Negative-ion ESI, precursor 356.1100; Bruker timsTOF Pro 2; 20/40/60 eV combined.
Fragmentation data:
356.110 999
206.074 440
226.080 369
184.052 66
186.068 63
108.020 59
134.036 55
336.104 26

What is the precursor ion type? [M-H]-. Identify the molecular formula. C15H18ClF2N5O. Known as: 4-chloro-N-[3-(4,4-difluorocyclohexyl)-1H-pyrazol-5-yl]-1,5-dimethyl-1H-pyrazole-3-carboxamide. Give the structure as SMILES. Cc1c(Cl)c(C(=O)Nc2cc(C3CCC(F)(F)CC3)n[nH]2)nn1C.
